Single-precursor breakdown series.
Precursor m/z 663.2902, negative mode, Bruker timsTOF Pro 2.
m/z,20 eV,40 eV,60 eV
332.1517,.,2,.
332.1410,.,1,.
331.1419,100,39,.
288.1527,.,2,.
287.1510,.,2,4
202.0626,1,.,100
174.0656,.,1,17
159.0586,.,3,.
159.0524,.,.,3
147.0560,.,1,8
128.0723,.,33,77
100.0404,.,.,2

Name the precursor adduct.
[2M-H]-
Which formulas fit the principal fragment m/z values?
202.0626 C10H8N3O2-; 174.0656 C9H8N3O-; 128.0723 C6H10NO2-
Proposed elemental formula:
C16H20N4O4
Connectivity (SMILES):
C(C(=O)O)N(C(=O)Cc1c(C)nc2cc(=O)[nH]n2c1C)C1CCC1
Which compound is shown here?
2-(N-cyclobutyl-2-{5,7-dimethyl-2-oxo-1H,2H-pyrazolo[1,5-a]pyrimidin-6-yl}acetamido)acetic acid
